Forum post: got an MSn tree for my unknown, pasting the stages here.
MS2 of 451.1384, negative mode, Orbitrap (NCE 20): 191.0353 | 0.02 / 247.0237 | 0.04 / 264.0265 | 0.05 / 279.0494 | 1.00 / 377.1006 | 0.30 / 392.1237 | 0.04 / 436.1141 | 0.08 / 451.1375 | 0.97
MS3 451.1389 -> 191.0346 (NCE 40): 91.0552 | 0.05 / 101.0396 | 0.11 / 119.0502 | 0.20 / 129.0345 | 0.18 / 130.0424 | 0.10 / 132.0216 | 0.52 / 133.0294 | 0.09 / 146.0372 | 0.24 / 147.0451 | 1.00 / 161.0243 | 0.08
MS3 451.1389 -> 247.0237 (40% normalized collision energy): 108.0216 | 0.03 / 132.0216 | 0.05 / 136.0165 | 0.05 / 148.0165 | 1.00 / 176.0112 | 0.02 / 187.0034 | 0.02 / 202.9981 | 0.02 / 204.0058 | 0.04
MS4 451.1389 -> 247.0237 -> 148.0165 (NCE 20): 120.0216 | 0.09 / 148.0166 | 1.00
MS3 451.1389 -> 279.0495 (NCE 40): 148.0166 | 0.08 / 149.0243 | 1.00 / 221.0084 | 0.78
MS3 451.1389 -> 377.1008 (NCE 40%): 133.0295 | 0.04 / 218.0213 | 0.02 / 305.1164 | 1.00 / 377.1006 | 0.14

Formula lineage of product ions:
C25H23O8- -(C15H16O4)-> C10H7O4-
C25H23O8- -(C13H16O2)-> C12H7O6- -(C4H3O3)-> C8H4O3-
C25H23O8- -(C12H12O)-> C13H11O7-
C25H23O8- -(C3H6O2)-> C22H17O6-
{"adduct": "[M-H]-", "formula": "C25H24O8", "smiles": "COC(=O)C1(Cc2ccc3c(c2)C=CC(C)(C)O3)OC(=O)C(OC)=C1c1ccc(O)c(O)c1"}
